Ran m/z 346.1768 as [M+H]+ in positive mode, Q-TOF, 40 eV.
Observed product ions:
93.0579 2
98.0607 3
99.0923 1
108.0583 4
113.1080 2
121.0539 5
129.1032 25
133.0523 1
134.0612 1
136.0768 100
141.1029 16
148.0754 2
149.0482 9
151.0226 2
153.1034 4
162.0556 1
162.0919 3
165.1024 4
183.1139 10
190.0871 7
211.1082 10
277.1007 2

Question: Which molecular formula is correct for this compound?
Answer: C18H23N3O4
Question: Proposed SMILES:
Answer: COc1ccc(N2CC(C(=O)N(C)C3CCN(C)C3=O)CC2=O)cc1
Question: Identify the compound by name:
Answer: 1-(4-methoxyphenyl)-N-methyl-N-(1-methyl-2-oxopyrrolidin-3-yl)-5-oxopyrrolidine-3-carboxamide
